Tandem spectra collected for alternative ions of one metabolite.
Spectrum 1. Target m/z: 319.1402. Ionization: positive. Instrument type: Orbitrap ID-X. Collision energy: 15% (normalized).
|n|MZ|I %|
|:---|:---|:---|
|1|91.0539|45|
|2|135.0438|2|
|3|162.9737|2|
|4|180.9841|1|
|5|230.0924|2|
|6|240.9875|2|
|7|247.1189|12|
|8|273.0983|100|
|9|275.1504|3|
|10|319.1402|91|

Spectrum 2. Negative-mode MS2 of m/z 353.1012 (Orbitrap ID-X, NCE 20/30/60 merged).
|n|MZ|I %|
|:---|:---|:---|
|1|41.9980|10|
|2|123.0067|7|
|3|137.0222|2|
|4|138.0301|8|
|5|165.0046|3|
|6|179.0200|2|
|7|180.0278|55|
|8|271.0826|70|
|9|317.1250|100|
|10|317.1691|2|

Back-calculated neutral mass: 318.1329 from 319.1402 as [M+H]+, 318.1318 from 353.1012 as [M+Cl]-.
1. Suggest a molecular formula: C15H18N4O4
2. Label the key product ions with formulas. from the [M+Cl]- precursor, 317.1250 C15H17N4O4-, 271.0826 C13H11N4O3-, 180.0278 C6H4N4O3-, 138.0301 C5H4N3O2-, 41.9980 CNO-
3. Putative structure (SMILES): c1cccc(Cn2c(N)c(N(C)C(=O)OCC)c(=O)[nH]c2=O)c1
